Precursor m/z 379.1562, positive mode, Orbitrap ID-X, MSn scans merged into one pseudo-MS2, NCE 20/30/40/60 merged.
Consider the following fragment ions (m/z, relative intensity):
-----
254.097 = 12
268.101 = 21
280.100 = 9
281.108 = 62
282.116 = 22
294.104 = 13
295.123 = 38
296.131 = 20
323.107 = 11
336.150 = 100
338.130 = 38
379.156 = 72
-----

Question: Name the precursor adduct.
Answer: [M+H]+
Question: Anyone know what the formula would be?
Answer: C24H18N4O
Question: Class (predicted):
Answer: Indoles and derivatives / Carbazoles
Question: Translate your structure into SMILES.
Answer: Cn1c2ccccc2c2c3c(c4c5ccccc5n(CCC#N)c4c21)CNC3=O
